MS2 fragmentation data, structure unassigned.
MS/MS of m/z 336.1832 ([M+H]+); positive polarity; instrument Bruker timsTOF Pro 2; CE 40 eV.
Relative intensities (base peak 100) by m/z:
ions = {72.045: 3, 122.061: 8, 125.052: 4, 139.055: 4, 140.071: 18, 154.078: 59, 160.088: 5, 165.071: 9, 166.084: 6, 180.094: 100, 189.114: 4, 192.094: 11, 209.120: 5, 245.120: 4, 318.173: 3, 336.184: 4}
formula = C16H22FN5O2
groups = amide; lactam; aniline nitrogen; pyrimidine; aryl fluoride
smiles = CCc1ncnc(N2CC(N3CC(C(=O)N(C)C)CC3=O)C2)c1F
